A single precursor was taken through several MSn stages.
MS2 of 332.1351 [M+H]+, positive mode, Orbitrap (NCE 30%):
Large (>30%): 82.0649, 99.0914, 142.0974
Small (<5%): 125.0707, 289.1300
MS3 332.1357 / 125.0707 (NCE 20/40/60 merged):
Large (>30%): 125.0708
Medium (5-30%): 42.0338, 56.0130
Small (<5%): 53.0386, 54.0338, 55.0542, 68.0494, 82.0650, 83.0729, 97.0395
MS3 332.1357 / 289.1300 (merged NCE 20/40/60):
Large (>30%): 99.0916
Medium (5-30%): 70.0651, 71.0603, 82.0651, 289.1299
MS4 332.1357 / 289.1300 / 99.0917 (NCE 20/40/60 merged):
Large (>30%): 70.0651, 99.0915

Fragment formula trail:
C15H18N5O4+, minus C9H9N3O3 gives C6H9N2O+
C15H18N5O4+, minus CHNO gives C14H17N4O3+, minus C9H6N2O3 gives C5H11N2+
Give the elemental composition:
C15H17N5O4
Structure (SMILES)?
NC(=O)NC1CCN(Cc2nc(-c3ccc4c(c3)OCO4)no2)C1
